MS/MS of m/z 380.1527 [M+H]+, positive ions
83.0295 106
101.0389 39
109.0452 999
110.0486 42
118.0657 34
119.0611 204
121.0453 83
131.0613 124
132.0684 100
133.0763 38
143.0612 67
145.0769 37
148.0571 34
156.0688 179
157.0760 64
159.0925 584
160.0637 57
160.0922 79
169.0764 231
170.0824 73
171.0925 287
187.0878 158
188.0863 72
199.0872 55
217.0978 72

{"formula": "C20H18FN5O2", "diagnostic_ions": "109.0452 = fluorobenzyl", "smiles": "O=C(Nc1ccccc1N1CCCC1=O)c1cn(Cc2cccc(F)c2)nn1", "instrument": "Bruker timsTOF Pro 2", "collision_energy": "60 eV", "ccs": "188.6"}
